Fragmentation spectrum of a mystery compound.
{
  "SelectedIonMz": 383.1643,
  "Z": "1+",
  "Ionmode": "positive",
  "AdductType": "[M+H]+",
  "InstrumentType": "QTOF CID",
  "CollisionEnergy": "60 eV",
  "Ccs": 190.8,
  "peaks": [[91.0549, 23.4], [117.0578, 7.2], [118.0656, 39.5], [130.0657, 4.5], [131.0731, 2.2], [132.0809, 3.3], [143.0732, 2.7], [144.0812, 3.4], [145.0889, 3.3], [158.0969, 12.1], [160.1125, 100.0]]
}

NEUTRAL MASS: 382.1560
PRECURSOR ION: C21H24ClN4O+
FRAGMENTS: 160.1125 C11H14N+; 118.0656 C8H8N+; 91.0549 C7H7+
DIAGNOSTIC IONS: 91.0549 = benzyl/tropylium
FORMULA: C21H23ClN4O
RDBE: 12
GROUPS: tertiary amine; aniline nitrogen; benzene ring; pyrrolidine; aryl chloride
SMILES: CN(Cc1nnc(-c2ccccc2Cl)o1)Cc1ccccc1N1CCCC1
